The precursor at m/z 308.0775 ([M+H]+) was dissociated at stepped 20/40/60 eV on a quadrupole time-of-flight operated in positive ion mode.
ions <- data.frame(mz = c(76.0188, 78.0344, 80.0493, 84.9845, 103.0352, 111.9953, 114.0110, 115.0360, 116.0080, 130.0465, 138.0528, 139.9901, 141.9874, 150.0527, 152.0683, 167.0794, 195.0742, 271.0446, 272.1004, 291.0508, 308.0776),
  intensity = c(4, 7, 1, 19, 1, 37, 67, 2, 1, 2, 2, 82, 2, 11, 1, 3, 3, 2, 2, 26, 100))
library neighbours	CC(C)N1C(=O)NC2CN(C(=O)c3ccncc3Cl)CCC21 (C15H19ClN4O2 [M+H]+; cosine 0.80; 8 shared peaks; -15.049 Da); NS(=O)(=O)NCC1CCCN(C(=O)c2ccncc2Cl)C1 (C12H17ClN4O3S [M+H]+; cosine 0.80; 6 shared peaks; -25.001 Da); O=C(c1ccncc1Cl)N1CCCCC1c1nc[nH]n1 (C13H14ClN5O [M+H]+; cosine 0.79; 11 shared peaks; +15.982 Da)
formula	C12H13ClF3N3O
fragments	291.0508 C12H11ClF3N2O+, 195.0742 C7H10F3N2O+, 167.0794 C6H10F3N2+, 150.0527 C6H7F3N+, 139.9901 C6H3ClNO+, 114.0110 C5H5ClN+, 111.9953 C5H3ClN+
rdbe	6
smiles	NC1CCC(C(F)(F)F)N(C(=O)c2ccncc2Cl)C1
name	1-(3-chloropyridine-4-carbonyl)-6-(trifluoromethyl)piperidin-3-amine
